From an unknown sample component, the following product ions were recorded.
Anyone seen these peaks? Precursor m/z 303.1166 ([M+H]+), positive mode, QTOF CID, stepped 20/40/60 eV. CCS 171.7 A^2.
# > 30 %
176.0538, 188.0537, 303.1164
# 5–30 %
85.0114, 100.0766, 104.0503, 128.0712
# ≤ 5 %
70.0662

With [M+H]+ as the ion type, we get M = 303.1166 - 1.0073 = 302.1093.
My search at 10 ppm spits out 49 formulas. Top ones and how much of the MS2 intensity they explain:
C7H20FN6O2PS +1.0 ppm, 90%
C10H17F3N2O5 +1.2 ppm, 86%
C16H18N2O2S +1.4 ppm, 93%
C9H15FN8OS +6.5 ppm, 87%
C8H17ClF2N6O2 +7.8 ppm, 60%
Highest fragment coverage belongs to C16H18N2O2S, which deviates by +1.4 ppm and has RDBE 9.
Key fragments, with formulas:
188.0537 C11H10NS+, loss of C5H9NO2
176.0538 C10H10NS+, loss of C6H9NO2
128.0712 C6H10NO2+, loss of C10H9NS
100.0766 C5H10NO+, loss of C11H9NOS
Fragments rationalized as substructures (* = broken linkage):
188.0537 *Cc1sc(-c2ccccc2)nc1C
176.0538 *c1sc(-c2ccccc2)nc1C
128.0712 *CN1CCCC1C(=O)O
100.0766 *C(=O)C1CCCN1*
Spectrum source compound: c1cccc(-c2nc(C)c(CN3CCCC3C(=O)O)s2)c1, C16H18N2O2S.
